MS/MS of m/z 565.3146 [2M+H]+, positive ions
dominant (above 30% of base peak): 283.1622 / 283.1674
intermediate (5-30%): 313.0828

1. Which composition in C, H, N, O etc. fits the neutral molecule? C15H20F2N2O
2. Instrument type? Bruker timsTOF Pro 2
3. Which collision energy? 20 eV
4. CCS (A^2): 222.9
